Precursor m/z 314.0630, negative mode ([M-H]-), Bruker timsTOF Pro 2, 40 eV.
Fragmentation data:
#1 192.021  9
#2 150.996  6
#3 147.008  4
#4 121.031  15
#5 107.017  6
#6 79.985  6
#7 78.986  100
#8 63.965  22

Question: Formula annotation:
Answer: C14H18ClNO3S
Question: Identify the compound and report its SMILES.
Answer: CCCS(=O)(=O)CC(=O)NC1CC1c1cccc(Cl)c1
